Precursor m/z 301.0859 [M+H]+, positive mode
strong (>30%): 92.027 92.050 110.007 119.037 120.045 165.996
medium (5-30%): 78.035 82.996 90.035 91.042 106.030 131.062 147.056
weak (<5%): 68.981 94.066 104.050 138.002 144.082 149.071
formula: C12H16N2O5S
smiles: CCCS(=O)(=O)Nc1ccccc1C(=O)NCC(=O)O
instrument: Bruker timsTOF Pro 2
collision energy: 60 eV
ccs: 166.6
